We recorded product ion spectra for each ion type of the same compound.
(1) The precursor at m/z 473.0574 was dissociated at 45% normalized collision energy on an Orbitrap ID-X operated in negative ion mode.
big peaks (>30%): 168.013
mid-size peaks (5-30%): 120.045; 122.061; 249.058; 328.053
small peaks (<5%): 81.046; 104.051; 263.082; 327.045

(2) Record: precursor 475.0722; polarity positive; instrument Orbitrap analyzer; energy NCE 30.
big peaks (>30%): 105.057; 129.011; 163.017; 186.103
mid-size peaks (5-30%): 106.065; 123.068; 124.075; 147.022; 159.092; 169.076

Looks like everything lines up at 474.0647 from 473.0574 as [M-H]-; 474.0649 from 475.0722 as [M+H]+ neutral.
Empirical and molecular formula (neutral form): C18H17F3N4O4S2. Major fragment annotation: from the [M-H]- precursor, 168.013 C7H6NO2S-; 104.051 C7H6N-; 81.046 C4H5N2-. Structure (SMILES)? Cc1ccc(NS(=O)(=O)c2ccn(C)n2)cc1S(=O)(=O)Nc1cccc(C(F)(F)F)c1.
